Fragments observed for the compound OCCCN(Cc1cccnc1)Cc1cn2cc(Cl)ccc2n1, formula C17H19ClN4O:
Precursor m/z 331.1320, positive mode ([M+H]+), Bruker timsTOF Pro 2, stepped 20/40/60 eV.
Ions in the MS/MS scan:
strong [>30%] at m/z 139.006; 165.022; 331.132.
medium [5-30%] at m/z 111.995.
Collision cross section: 175.3
